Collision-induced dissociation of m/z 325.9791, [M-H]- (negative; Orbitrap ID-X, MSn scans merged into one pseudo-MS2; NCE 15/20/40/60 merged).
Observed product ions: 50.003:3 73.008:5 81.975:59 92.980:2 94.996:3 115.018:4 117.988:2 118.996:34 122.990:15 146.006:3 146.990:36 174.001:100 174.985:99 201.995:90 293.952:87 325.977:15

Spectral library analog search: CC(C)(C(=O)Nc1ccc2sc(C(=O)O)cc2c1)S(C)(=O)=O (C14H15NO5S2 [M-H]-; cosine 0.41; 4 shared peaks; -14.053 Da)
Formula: C12H9NO6S2
NEUTRAL_LOSSES: CH4O (methanol) to 293.952
Double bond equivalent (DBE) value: 9
Propose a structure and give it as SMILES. o1cccc1-c1cc2c(s1)C(O)=C(C(=O)OC)NS2(=O)=O
